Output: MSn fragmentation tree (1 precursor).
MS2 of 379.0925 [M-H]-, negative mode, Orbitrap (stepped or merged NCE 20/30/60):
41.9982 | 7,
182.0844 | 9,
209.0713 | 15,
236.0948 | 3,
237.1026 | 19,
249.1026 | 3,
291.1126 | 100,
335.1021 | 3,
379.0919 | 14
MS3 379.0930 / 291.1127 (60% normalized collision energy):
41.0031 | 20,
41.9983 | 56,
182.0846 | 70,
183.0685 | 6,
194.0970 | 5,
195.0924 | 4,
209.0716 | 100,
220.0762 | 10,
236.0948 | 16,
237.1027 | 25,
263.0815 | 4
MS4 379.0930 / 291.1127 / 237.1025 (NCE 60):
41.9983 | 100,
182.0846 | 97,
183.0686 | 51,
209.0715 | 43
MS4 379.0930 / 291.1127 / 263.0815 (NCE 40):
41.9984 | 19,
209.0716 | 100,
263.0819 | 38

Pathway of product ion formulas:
C20H15N2O6-, minus C2O4 gives C18H15N2O2-, minus C3H2O gives C15H13N2O-
C20H15N2O6-, minus C2O4 gives C18H15N2O2-, minus C2H4 gives C16H11N2O2-
{"formula": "C20H16N2O6", "class": "Benzenoids > Benzene and substituted derivatives > Biphenyls and derivatives", "smiles": "O=C(O)C=CC(=O)Nc1ccc(-c2ccc(NC(=O)C=CC(=O)O)cc2)cc1"}
